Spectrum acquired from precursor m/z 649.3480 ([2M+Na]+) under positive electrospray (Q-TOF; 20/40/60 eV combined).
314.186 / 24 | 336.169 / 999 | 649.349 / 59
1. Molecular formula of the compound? C18H23N3O2
2. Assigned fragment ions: 336.169 C18H23N3NaO2+
